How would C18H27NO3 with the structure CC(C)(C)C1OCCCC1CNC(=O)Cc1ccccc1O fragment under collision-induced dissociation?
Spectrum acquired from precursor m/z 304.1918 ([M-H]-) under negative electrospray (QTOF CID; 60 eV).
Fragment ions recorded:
107.050,1000(C7H7O-)  106.042,196(C7H6O-)  133.030,156(C8H5O2-)
